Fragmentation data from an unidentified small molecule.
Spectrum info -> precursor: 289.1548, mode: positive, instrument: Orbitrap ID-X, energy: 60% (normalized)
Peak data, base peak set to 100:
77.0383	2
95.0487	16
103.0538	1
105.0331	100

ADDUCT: [M+H]+
FORMULA: C16H20N2O3
SMILES: O=C(C1CCCN1C(=O)c1ccccc1)N1CCOCC1
